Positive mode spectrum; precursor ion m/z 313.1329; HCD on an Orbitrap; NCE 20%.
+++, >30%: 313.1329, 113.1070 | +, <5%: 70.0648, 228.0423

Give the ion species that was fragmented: [M+H]+. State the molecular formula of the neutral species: C13H20N4O3S. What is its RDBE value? 6. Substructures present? amide, tertiary amine, sulfonamide, benzene ring, piperazine. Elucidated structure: c1cc(S(N)(=O)=O)ccc1NC(=O)CN1CCN(C)CC1.
